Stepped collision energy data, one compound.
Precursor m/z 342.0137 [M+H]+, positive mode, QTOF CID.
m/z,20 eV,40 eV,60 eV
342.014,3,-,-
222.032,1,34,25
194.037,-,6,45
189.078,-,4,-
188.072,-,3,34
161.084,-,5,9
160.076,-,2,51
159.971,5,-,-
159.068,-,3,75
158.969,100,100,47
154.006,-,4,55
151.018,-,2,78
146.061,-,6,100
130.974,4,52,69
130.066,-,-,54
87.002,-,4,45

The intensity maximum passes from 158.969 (C4H3N2OS2+) at low energy to 146.061 (C9H8NO+) at high energy.
{"fragments": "222.032 C11H9ClNO2+; 194.037 C10H9ClNO+; 188.072 C11H10NO2+; 160.076 C10H10NO+; 158.969 C4H3N2OS2+; 146.061 C9H8NO+; 130.974 C3H3N2S2+; 130.066 C9H8N+", "formula": "C13H12ClN3O2S2", "smiles": "CC1CN(C(=O)CSc2nncs2)c2cccc(Cl)c2O1"}
